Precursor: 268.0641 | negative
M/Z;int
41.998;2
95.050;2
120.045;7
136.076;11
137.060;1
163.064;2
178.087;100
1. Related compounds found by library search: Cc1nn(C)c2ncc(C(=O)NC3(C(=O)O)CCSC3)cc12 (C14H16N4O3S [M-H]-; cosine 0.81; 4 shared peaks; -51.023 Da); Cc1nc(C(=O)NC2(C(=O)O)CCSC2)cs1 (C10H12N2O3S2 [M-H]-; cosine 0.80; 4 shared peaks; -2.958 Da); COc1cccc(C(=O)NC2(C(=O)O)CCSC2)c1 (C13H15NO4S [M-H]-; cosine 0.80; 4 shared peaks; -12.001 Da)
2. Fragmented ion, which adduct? [M-H]-
3. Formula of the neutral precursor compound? C12H15NO4S
4. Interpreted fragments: 178.087 C10H12NO2-; 136.076 C8H10NO-; 120.045 C7H6NO-
5. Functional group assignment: carboxylic acid, amide, thioether, furan
6. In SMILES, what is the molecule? Cc1cc(C(=O)NC2(C(=O)O)CCSC2)c(C)o1
7. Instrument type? Orbitrap ID-X
8. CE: NCE 30
